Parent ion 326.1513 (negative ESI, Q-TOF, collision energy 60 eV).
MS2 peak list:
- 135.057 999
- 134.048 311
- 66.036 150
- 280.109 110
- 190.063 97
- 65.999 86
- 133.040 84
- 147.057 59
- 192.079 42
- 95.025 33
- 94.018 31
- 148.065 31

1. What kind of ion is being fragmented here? [M-H]-
2. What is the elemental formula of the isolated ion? C18H20N3O3-
3. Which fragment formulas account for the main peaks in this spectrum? 280.109 C16H14N3O2-, 190.063 C9H8N3O2-, 135.057 C7H7N2O-, 134.048 C7H6N2O-, 66.036 C4H4N-
4. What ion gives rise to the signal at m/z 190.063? C9H8N3O2-
5. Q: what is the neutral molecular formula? C18H21N3O3
6. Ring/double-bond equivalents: 10
7. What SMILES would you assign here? CN(C(=O)c1cc(=O)[nH]c(C2CC2)n1)C(CCO)c1ccccc1
